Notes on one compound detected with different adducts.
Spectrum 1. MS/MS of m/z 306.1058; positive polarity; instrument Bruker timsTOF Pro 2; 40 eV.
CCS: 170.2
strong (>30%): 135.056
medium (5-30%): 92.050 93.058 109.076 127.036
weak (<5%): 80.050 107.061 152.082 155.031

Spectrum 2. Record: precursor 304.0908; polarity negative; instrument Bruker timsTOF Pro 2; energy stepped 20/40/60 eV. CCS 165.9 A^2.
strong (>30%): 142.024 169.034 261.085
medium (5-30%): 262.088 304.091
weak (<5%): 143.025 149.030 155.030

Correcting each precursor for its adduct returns 305.0985 from 306.1058 as [M+H]+; 305.0981 from 304.0908 as [M-H]-.
Q: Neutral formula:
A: C15H13F2N3O2
Q: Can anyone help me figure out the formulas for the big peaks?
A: from the [M+H]+ precursor, 155.031 C8H5F2O+, 127.036 C7H5F2+, 109.076 C6H9N2+, 93.058 C6H7N+, 92.050 C6H6N+
Q: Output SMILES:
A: O=C(NCc1cccnc1)NC1COc2cc(F)cc(F)c21
Q: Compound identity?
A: 3-(4,6-difluoro-2,3-dihydro-1-benzofuran-3-yl)-1-[(pyridin-3-yl)methyl]urea
